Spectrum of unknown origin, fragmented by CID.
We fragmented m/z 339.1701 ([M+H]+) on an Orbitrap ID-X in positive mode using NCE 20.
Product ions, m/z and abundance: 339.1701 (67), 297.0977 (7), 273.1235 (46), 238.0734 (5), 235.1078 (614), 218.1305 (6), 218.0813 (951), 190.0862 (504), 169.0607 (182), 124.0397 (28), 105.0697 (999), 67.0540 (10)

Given [M+H]+, one obtains M = 339.1701 - 1.0073 = 338.1628 Da.
With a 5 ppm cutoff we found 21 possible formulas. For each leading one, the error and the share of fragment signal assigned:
C10H20F2N8O3 +0.5 ppm, 100%
C20H22N2O3 -0.6 ppm, 100%
C17H23FN2O4 -4.0 ppm, 98%
Fragment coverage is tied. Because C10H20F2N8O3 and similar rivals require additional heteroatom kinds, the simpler C20H22N2O3 is chosen (-0.6 ppm; RDBE 11).
Explaining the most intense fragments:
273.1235 C15H17N2O3+, loss of C5H6
235.1078 C12H15N2O3+, loss of C8H8
218.0813 C12H12NO3+, loss of C8H11N
190.0862 C11H12NO2+, loss of C9H11NO
169.0607 C7H9N2O3+, loss of C13H14
105.0697 C8H9+, loss of C12H14N2O3
The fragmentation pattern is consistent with CC(NC(=O)C(C)N1C(=O)C2C3C=CC(C3)C2C1=O)c1ccccc1, formula C20H22N2O3.
